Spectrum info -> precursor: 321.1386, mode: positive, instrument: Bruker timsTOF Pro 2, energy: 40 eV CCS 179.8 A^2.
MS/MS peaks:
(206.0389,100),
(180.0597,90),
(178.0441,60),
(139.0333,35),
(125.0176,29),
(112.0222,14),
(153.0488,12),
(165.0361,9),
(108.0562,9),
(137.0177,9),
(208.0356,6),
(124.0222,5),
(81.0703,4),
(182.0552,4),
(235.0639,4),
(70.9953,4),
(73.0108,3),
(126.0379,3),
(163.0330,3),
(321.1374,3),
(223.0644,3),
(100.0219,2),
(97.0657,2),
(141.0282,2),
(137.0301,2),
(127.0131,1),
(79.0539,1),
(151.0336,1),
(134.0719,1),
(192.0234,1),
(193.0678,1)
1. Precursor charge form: [M+H]+
2. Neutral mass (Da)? 320.1307
3. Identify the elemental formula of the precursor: C15H21N4O2S+
4. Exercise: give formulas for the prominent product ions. 206.0389 C9H8N3OS+; 180.0597 C8H10N3S+; 178.0441 C8H8N3S+
5. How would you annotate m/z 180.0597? C8H10N3S+
6. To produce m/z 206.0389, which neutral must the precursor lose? C6H13NO
7. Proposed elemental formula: C15H20N4O2S
8. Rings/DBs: 8
9. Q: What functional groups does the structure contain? amide; pyrazole; thiazole
10. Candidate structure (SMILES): Cc1nc(-c2cnn(C)c2)sc1C(=O)NCCC1CCCO1
